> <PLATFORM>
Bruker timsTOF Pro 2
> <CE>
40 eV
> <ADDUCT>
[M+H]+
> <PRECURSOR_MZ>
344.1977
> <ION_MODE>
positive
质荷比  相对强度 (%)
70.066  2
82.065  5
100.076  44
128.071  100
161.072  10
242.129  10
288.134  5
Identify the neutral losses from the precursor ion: C4H8 (butene) to 288.134
Write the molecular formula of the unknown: C19H25N3O3
Propose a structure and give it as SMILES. Cn1c(CN2CCCC2C(=O)OC(C)(C)C)nc2ccccc2c1=O
